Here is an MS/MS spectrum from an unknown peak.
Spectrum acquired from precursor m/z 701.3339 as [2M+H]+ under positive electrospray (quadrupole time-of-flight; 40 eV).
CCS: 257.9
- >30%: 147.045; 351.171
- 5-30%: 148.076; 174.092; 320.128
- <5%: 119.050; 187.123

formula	C21H22N2O3
smiles	c1(C(=O)NC)ccc(CN(C(=O)c2ccc3c(c2)COC3)C2CC2)cc1
